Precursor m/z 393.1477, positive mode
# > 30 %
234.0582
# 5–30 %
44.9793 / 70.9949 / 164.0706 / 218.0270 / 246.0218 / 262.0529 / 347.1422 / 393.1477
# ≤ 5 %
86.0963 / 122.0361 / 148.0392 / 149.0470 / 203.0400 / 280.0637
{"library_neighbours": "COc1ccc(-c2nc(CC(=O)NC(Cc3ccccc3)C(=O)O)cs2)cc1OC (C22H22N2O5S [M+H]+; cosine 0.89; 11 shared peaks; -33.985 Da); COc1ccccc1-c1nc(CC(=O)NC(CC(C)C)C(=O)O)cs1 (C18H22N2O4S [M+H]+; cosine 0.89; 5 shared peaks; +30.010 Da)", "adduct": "[M+H]+", "candidate_formulas": "C19H24N2O5S (-0.4 ppm), C18H30FO2PS2 (-1.2 ppm), C14H27F3N2O3S2 (-2.8 ppm), C21H25ClO5 (+3.5 ppm), C23H16N6O (+4.8 ppm); 75 CHNOPSFCl formulas within 5 ppm", "formula": "C19H24N2O5S", "fragments": "347.1422 C18H23N2O3S+, 262.0529 C13H12NO3S+, 234.0582 C12H12NO2S+", "neutral_losses": "CH2O2 (formic acid (or H2O + CO)) to 347.1422", "smiles": "COc1cccc(-c2nc(CC(=O)NC(CC(C)C)C(=O)O)cs2)c1OC", "instrument": "Orbitrap ID-X, MSn scans merged into one pseudo-MS2", "collision_energy": "merged NCE 20/30/40/60"}
